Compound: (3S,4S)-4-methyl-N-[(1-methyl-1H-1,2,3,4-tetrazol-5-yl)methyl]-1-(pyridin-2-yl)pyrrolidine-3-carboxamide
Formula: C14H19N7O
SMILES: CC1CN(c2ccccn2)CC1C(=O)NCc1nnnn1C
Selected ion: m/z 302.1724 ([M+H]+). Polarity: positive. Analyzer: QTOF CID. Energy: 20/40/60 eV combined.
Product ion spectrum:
{78.034, 0.125} | {107.061, 0.123} | {119.061, 0.058} | {144.081, 0.063} | {145.077, 0.065}
{146.084, 0.065} | {156.069, 0.052} | {159.092, 0.044} | {161.108, 0.313} | {171.092, 0.262}
{174.079, 0.046} | {189.103, 1.000} | {218.129, 0.073} | {245.140, 0.157} | {259.156, 0.043}
{302.173, 0.547}
